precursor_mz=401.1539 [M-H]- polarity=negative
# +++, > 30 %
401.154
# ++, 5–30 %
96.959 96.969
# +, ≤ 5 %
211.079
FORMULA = C21H26N2O4S
SMILES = Cc1c(C)c(C)c(C)c(S(=O)(=O)Nc2ccc3c(c2)C(=O)N(C)CCO3)c1C
INSTRUMENT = Orbitrap ID-X
COLLISION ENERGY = 20% (normalized)
